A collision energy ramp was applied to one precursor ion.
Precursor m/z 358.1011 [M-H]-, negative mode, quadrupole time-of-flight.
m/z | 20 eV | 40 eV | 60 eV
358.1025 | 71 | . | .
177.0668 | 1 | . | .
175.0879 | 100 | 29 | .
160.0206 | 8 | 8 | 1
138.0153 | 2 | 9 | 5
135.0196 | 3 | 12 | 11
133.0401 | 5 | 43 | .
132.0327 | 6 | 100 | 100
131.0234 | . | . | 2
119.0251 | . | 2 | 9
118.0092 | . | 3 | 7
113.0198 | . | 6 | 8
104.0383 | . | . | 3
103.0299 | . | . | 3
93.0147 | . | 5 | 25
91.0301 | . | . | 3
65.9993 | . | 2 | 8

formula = C18H15F2N3O3
smiles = N(C(=O)c1cc(-c2c(F)cccc2F)no1)c1ccc(OC(C)C)nc1
